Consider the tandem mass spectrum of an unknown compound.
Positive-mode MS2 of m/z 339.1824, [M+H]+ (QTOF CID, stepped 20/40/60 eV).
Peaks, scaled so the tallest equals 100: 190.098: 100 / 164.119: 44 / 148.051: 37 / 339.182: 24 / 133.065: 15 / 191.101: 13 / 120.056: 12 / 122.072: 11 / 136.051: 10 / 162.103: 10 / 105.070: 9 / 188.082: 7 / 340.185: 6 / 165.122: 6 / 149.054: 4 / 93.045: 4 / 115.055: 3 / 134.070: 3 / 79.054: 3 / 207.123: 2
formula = C19H22N4O2
smiles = O=C(Nc1cccnc1N1CCCC1)NC1c2ccccc2CC1O
name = 3-[(1R,2S)-2-hydroxy-2,3-dihydro-1H-inden-1-yl]-1-[2-(pyrrolidin-1-yl)pyridin-3-yl]urea
